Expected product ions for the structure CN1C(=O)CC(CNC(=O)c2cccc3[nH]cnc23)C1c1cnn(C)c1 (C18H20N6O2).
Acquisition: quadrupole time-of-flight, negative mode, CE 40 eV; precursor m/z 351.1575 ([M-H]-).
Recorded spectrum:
117.046|1.00 C7H5N2-
121.077|0.11 C7H9N2-
142.040|0.09 C8H4N3-
160.051|0.36 C8H6N3O-
160.062|0.05
172.050|0.09 C9H6N3O-
173.059|0.05
178.098|0.03 C9H12N3O-
351.158|0.98 C18H19N6O2-
CCS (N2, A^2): 179.8
